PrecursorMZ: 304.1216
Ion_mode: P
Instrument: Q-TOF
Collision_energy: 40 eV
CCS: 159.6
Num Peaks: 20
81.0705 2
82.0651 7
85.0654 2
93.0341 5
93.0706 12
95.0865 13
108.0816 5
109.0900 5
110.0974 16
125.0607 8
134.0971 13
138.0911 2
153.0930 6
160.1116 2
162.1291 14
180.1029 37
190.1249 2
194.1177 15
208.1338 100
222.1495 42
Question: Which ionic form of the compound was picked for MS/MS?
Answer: [M+H]+
Question: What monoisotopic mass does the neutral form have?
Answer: 303.1140
Question: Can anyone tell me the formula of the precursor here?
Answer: C13H22NO5S+
Question: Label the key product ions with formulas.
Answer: 110.0974 C7H12N+; 95.0865 C7H11+; 93.0706 C7H9+
Question: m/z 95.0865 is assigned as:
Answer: C7H11+
Question: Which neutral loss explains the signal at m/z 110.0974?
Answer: C6H10O5S
Question: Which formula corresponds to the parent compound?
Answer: C13H21NO5S
Question: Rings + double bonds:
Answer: 4
Question: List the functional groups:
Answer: carboxylic acid; methoxy; sulfonamide; pyrrolidine
Question: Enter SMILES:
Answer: COCC1(S(=O)(=O)N2CCC3(C(=O)O)CCCC23)CC1
